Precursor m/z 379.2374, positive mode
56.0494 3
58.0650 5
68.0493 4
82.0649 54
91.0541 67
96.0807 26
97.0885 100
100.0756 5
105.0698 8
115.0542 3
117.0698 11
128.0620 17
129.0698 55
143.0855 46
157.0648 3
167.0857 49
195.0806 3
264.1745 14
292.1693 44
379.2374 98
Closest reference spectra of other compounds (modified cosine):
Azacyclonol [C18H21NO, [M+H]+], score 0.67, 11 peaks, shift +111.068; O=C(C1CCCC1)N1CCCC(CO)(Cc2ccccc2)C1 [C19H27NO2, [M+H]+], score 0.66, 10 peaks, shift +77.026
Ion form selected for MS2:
[M+H]+
Chemical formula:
C24H30N2O2
Exercise: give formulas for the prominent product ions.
97.0885 C6H11N+; 91.0541 C7H7+; 82.0649 C5H8N+
Notable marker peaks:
100.0756 = methylene-morpholinium
Index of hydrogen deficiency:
11
Identify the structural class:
Benzenoids > Benzene and substituted derivatives > Diphenylmethanes
List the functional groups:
lactam, tertiary amine, benzene ring, morpholine
Exam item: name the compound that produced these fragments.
doxapram
Deduced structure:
c1(C2(c3ccccc3)C(=O)N(CC)CC2CCN2CCOCC2)ccccc1
Which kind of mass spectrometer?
Orbitrap ID-X
Energy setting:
NCE 20/45/60 merged
